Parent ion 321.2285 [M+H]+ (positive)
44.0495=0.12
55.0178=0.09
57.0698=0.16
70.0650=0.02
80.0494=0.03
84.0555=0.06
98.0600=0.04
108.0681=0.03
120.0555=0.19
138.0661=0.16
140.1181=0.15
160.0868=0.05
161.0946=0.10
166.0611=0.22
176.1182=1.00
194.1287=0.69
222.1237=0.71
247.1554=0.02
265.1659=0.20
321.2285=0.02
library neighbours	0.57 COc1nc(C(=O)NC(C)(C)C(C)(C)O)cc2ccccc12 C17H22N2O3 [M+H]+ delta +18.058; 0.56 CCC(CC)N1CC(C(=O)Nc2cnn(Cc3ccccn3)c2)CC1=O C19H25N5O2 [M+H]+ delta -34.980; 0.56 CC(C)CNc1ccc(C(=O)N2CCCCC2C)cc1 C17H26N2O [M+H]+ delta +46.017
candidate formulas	C17H28N4O2 (0.0 ppm), C17H36OS2 (+1.5 ppm), C10H28N10S (-2.1 ppm), C12H29ClN8 (+2.7 ppm), C10H25FN10O (+4.8 ppm); 7 CHNOPSFCl formulas within 5 ppm
formula	C17H28N4O2
fragments	222.1237 C11H16N3O2+; 194.1287 C10H16N3O+; 176.1182 C10H14N3+
diagnostic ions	57.0698 = butyl cation
rdbe	6
smiles	CN1CC(C(=O)Nc2cc(C(C)(C)C)nn2C(C)(C)C)CC1=O
instrument	Orbitrap ID-X, MSn scans merged into one pseudo-MS2
collision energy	stepped or merged NCE 15/20/40/60
